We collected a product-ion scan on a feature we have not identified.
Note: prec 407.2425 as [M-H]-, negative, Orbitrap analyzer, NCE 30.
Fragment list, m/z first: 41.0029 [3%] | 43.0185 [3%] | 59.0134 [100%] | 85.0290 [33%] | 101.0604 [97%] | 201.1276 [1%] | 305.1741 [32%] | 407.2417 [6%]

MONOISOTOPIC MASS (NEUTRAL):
408.2512
Main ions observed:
305.1741 C18H25O4-; 101.0604 C5H9O2-; 85.0290 C4H5O2-; 59.0134 C2H3O2-
Q: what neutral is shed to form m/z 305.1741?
C5H10O2
Anything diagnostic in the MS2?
59.0134 = acetate or sugar cross-ring ion
Suggest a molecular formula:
C23H36O6
Rings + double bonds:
6
Which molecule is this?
Mevinic acid
Proposed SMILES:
CCC(C)C(=O)OC1CCC=C2C=CC(C)C(CCC(O)CC(O)CC(=O)O)C21
